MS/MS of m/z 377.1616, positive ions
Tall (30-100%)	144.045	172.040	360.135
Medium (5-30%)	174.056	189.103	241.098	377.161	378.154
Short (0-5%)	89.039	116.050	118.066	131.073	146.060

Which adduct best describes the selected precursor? [M+H]+. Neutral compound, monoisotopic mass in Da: 376.1535. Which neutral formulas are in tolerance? C21H20N4O3 (+2.1 ppm), C18H27ClF2N2S (-2.2 ppm), C16H21ClN8O (+4.4 ppm), C12H23F3N4O6 (-7.0 ppm); 104 CHNOPSFCl formulas within 10 ppm. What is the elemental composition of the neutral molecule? C21H20N4O3. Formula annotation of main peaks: 360.135 C21H18N3O3+; 241.098 C14H13N2O2+; 189.103 C11H13N2O+; 174.056 C10H8NO2+; 172.040 C10H6NO2+; 146.060 C9H8NO+; 144.045 C9H6NO+; 116.050 C8H6N+. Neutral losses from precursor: H3N (ammonia) to 360.135. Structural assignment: NC(=O)c1ccc(N2CCN(C(=O)c3cnc4cc(O)ccc4c3)CC2)cc1. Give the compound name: 4-[4-(7-hydroxyquinoline-3-carbonyl)piperazin-1-yl]benzamide. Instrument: Bruker timsTOF Pro 2. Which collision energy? 20/40/60 eV combined. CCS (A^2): 182.2.
